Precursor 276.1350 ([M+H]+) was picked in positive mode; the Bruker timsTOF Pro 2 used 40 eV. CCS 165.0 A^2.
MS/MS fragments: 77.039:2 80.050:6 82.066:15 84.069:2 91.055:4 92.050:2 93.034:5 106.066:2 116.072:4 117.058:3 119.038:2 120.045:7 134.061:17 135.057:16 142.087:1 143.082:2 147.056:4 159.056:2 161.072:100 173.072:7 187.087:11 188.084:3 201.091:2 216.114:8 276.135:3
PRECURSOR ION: C14H18N3O3+
FRAGMENTS: 161.072 C9H9N2O+, 135.057 C7H7N2O+, 82.066 C5H8N+
FORMULA: C14H17N3O3
RDBE: 8
NAME: methyl 2-[4-(1,3-benzoxazol-2-yl)piperazin-1-yl]acetate
SMILES: C1CN(CC(=O)OC)CCN1c1nc2ccccc2o1
